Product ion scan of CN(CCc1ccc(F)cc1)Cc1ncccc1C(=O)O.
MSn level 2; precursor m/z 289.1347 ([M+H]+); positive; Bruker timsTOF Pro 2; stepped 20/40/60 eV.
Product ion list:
m/z, 相対強度
77.039, 21
80.050, 4
94.066, 4
102.046, 2
103.055, 60
108.045, 4
123.061, 83
136.040, 9
166.103, 12
245.145, 8
289.135, 100
